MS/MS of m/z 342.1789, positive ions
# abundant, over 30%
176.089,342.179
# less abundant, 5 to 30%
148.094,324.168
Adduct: [M+H]+
Formula: C17H22F3N3O
Fragments: 324.168 C17H21F3N3+, 176.089 C8H12F2NO+, 148.094 C7H12F2N+
Groups: amide, tertiary amine, aniline nitrogen, benzene ring, piperidine, aryl fluoride
Smiles: O=C(Nc1ccc(F)cc1NC1CC1)C1CCN(CC(F)F)CC1
Instrument: Bruker timsTOF Pro 2
Collision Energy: 20 eV
Ccs: 179.5
